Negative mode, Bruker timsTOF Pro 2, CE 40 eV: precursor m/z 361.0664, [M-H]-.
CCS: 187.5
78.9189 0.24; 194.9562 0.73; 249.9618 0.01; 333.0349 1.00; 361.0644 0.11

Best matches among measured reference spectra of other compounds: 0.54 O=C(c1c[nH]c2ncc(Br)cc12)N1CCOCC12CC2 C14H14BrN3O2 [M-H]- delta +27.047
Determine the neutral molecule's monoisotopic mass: 362.0742
Molecular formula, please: C16H19BrN4O
Note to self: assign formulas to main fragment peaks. 333.0349 C14H14BrN4O-; 194.9562 C7H4BrN2-; 78.9189 Br-
Characteristic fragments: 78.9189 = bromide
Anyone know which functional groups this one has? amide; tertiary amine; benzene ring; piperidine; pyrazole; aryl bromide
Propose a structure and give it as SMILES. C1CC(NC(=O)c2n[nH]c3ccc(Br)cc23)CCN1C1CC1
